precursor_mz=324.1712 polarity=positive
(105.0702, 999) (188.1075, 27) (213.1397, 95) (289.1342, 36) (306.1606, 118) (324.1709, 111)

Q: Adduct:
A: [M+H]+
Q: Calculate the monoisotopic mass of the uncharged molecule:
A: 323.1634
Q: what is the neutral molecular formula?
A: C19H21N3O2
Q: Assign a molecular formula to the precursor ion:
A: C19H22N3O2+
Q: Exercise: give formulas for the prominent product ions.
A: 306.1606 C19H20N3O+; 289.1342 C19H17N2O+; 213.1397 C14H17N2+; 105.0702 C8H9+
Q: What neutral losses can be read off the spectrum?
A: H2O (water) to 306.1606
Q: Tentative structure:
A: Cc1ccccc1CNc1ccccc1NC(=O)C1CCC(=O)N1
Q: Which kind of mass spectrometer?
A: Bruker timsTOF Pro 2
Q: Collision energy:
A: 20 eV
Q: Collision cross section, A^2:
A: 177.2
